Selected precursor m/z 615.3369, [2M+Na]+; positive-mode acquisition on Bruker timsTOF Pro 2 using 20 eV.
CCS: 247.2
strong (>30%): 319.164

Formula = C15H24N2O4
